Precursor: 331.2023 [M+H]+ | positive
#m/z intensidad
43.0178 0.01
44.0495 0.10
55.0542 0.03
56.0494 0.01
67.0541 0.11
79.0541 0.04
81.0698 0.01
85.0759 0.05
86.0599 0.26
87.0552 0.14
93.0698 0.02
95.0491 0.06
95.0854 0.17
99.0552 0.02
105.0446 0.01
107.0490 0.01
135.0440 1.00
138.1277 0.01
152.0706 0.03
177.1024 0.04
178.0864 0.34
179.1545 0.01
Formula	C19H26N2O3
Precursor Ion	C19H27N2O3+
Fragments	178.0864 C10H12NO2+; 135.0440 C8H7O2+; 86.0599 C4H8NO+
Smiles	C12(CCCCC1)CN(C(=O)c1occ3c1CCC3)CCN2C(C)=O
Instrument	Orbitrap ID-X
Collision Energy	NCE 60%
